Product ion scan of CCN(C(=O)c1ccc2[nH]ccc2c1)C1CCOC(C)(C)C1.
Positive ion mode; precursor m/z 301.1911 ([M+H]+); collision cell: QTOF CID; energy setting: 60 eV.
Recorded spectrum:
Intense (above 30% of base peak): 116.050 | Moderate (5-30%): 144.045 / 118.065 / 91.055 / 89.039 | Faint (below 5%): 84.082
CCS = 173.6
